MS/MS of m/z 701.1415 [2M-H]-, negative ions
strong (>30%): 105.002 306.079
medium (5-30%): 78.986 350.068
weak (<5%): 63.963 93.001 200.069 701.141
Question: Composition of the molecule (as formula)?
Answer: C14H16F3NO4S
Question: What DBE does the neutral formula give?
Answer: 6
Question: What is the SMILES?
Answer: O=C(O)CS(=O)(=O)CCN1CCc2ccc(C(F)(F)F)cc2C1
Question: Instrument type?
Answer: Bruker timsTOF Pro 2
Question: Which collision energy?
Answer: 20/40/60 eV combined
Question: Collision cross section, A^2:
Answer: 243.5
